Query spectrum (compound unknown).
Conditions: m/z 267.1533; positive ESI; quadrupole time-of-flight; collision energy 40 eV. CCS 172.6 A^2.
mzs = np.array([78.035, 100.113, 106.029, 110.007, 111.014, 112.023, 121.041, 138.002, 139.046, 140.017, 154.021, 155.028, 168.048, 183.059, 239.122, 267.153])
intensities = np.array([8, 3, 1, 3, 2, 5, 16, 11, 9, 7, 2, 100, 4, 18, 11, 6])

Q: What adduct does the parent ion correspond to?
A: [M+H]+
Q: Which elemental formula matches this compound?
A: C14H22N2OS
Q: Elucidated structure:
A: CCSc1ccc(C(=O)NC(C)C(C)(C)C)cn1
